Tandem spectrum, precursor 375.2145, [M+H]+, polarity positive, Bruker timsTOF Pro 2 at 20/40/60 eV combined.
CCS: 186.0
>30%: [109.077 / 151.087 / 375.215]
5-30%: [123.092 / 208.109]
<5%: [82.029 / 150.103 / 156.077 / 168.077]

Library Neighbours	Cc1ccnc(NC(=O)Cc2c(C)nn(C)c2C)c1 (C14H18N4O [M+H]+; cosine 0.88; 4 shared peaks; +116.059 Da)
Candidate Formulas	C18H26N6O3 (+1.6 ppm), C17H30F4O4 (-2.1 ppm), C17H31ClN4O3 (-3.3 ppm), C11H31FN8OS2 (+6.9 ppm), C10H27FN8O6 (+9.3 ppm); 58 CHNOPSFCl formulas within 10 ppm
Formula	C18H26N6O3
Precursor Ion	C18H27N6O3+
Fragments	208.109 C10H14N3O2+; 151.087 C8H11N2O+; 150.103 C8H12N3+; 123.092 C7H11N2+; 109.077 C6H9N2+; 82.029 C4H4NO+
Smiles	Cc1cc(CCC(=O)NC2CCN(c3cc(=O)n(C)c(=O)n3C)C2)nn1C
